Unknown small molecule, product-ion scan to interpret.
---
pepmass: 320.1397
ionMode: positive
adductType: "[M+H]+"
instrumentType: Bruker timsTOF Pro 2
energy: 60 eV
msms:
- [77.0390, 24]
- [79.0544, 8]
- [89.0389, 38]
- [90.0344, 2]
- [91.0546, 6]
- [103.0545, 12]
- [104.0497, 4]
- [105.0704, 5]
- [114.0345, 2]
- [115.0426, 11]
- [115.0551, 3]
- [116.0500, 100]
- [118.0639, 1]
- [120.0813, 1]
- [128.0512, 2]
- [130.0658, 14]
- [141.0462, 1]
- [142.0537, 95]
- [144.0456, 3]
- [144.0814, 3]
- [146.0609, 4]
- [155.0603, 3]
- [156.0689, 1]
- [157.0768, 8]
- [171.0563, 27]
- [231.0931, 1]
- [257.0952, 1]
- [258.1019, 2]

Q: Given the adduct [M+H]+, what is the neutral mass? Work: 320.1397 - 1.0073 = 319.1324 Da.
Mass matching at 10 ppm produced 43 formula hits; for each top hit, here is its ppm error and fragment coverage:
C19H17N3O2 +1.1 ppm, 100%
C16H18FN3O3 -2.5 ppm, 100%
C14H18ClN7 +3.8 ppm, 99%
C12H14FN9O +5.9 ppm, 100%
C16H21N3O2S -9.5 ppm, 99%
Fragment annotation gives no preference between C19H17N3O2 and C16H18FN3O3; C19H17N3O2 is the formula (+1.1 ppm, RDBE 13).
Product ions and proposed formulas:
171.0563 C10H7N2O+, loss of C9H11NO
142.0537 C9H6N2+, loss of C10H12NO2
116.0500 C8H6N+, loss of C11H12N2O2
89.0389 C7H5+, loss of C12H13N3O2
77.0390 C6H5+, loss of C13H13N3O2; phenyl
Possible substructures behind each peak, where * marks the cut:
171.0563 *c1nn(-c2ccccc2)ccc1=O
77.0390 *c1ccccc1
The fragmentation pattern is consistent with Cc1ccc(C)cc1NC(=O)c1nn(-c2ccccc2)ccc1=O, formula C19H17N3O2.
